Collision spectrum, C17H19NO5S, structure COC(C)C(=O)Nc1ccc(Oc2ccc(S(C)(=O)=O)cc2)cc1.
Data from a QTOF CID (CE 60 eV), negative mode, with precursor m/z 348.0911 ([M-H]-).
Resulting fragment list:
strong (>30%): 134.025 [C7H4NO2-]
medium (5-30%): 161.048 [C9H7NO2-] 106.030 [C6H4NO-] 78.035 [C5H4N-] 237.080 155.988 [C6H4O3S-]
weak (<5%): 108.022 198.055 107.038 [C6H5NO-] 182.063 [C12H8NO-] 171.012 [C7H7O3S-] 182.058 183.069
Collision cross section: 193.7
